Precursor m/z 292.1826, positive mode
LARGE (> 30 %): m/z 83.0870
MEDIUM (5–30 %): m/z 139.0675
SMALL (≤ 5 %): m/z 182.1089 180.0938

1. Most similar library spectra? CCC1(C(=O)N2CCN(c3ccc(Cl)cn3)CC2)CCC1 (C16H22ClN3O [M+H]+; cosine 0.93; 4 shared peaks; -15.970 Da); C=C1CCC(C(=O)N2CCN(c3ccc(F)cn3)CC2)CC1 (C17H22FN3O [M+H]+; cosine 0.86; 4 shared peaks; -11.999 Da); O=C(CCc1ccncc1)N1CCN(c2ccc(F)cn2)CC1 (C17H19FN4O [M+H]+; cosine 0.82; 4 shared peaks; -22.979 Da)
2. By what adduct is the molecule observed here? [M+H]+
3. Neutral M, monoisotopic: 291.1747
4. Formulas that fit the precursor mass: C18H26ClN (-0.2 ppm), C16H22FN3O (+2.2 ppm), C16H25N3S (-5.5 ppm), C11H25N5O2S (+8.3 ppm), C13H26FN3OS (-9.4 ppm); 11 CHNOPSFCl formulas within 10 ppm
5. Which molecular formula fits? C16H22FN3O
6. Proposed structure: CC1(C(=O)N2CCN(c3cccc(F)n3)CC2)CCCC1
7. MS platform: Bruker timsTOF Pro 2
8. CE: 40 eV
9. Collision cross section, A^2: 169.1
